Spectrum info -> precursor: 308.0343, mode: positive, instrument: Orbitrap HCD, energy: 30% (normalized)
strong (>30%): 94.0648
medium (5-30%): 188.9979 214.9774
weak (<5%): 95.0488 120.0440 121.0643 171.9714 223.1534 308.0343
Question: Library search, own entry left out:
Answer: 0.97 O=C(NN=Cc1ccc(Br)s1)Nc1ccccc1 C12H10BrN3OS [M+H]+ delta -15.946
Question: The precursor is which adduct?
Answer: [M+H]+
Question: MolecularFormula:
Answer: C14H11Cl2N3O
Question: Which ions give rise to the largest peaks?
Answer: 214.9774 C8H5Cl2N2O+, 188.9979 C7H7Cl2N2+, 94.0648 C6H8N+
Question: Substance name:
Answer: 2,3-dichlorobenzaldehyde N-phenylsemicarbazone
Question: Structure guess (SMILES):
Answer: O=C(NN=Cc1cccc(Cl)c1Cl)Nc1ccccc1
